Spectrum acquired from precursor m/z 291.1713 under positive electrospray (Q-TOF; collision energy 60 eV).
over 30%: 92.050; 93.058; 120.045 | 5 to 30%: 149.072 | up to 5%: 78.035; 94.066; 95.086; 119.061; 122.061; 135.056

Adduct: [M+H]+. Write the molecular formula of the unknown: C16H22N2O3. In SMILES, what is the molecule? O=C(NCC1(C(=O)OC)CCCCC1)c1cccnc1C.
